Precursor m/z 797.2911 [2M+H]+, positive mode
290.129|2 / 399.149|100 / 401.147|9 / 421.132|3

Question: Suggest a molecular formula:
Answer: C20H22N4O3S
Question: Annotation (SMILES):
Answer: Cc1ccc(NC(=O)c2cnn(-c3ccccc3)c2C)cc1S(=O)(=O)N(C)C
Question: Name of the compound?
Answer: N-[3-(dimethylsulfamoyl)-4-methylphenyl]-5-methyl-1-phenyl-1H-pyrazole-4-carboxamide
Question: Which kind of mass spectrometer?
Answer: Bruker timsTOF Pro 2
Question: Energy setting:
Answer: 40 eV
Question: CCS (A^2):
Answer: 284.7
